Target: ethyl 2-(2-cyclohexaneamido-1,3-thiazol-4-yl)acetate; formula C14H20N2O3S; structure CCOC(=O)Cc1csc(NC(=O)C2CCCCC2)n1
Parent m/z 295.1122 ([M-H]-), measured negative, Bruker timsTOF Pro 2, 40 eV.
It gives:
249.070 (6) [C12H13N2O2S-] | 185.039 (2) [C7H9N2O2S-] | 151.088 (100) | 138.998 (4) [C5H3N2OS-] | 137.990 (12) [C5H2N2OS-] | 113.018 (4) [C4H5N2S-]
CCS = 177.4
